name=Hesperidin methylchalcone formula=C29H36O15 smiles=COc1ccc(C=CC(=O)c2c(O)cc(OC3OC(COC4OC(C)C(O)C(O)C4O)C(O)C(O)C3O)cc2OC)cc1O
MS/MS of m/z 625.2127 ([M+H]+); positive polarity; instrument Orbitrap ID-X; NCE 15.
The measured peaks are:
* mz=71.0488, abundance=0.14, assignment=C4H7O+
* mz=85.0280, abundance=0.37, assignment=C4H5O2+
* mz=129.0541, abundance=0.29, assignment=C6H9O3+
* mz=147.0649, abundance=0.08, assignment=C6H11O4+
* mz=195.0286, abundance=0.04, assignment=C9H7O5+
* mz=281.0661, abundance=0.06, assignment=C13H13O7+
* mz=317.1022, abundance=1.00, assignment=C17H17O6+
* mz=359.1122, abundance=0.06, assignment=C19H19O7+
